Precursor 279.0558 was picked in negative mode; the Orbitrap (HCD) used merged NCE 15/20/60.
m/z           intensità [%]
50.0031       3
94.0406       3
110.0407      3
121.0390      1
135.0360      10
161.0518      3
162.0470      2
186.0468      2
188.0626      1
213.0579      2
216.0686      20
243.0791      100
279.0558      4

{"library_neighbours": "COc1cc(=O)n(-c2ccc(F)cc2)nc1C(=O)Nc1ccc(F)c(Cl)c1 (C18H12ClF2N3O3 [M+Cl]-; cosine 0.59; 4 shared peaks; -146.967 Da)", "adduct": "[M+Cl]-", "candidate_formulas": "C7H14F2N2O5 (-2.8 ppm), C8H15F3N2OS (+2.8 ppm), C11H9FN6 (-3.6 ppm), C5H17ClN6OS (-3.7 ppm), C8H18FO5P (-4.9 ppm); 12 CHNOPSFCl formulas within 5 ppm", "formula": "C11H9FN6", "fragments": "243.0791 C11H8FN6-; 110.0407 C6H5FN-", "class": "Pyrazolopyrimidines / Pyrazolo3,4-dpyrimidines", "smiles": "Nc1ncnc2n[nH]c(Nc3ccc(F)cc3)c12"}
